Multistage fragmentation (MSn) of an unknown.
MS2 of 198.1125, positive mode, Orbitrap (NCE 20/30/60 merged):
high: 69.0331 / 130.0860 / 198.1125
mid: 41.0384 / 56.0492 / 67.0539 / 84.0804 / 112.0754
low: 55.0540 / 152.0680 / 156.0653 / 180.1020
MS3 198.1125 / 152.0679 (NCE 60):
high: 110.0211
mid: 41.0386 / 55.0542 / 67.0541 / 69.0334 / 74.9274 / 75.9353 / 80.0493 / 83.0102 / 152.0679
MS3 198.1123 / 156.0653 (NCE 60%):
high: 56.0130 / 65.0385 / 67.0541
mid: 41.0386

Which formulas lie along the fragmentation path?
C10H16NO3+, minus C3H6 gives C7H10NO3+
ADDUCT: [M+H]+
FORMULA: C10H15NO3
SMILES: O=C(O)C1CCN(C(=O)C2CC2)CC1
